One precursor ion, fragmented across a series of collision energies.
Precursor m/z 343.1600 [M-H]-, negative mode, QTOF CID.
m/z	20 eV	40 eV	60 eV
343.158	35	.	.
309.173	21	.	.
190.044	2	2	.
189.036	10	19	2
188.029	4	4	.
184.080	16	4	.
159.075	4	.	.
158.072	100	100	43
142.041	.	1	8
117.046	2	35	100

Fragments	184.080 C9H14NOS-; 158.072 C9H8N3-
Formula	C18H24N4OS
Smiles	CC(SCc1nc(N)c2ccccc2n1)C(=O)NC1CCCCC1
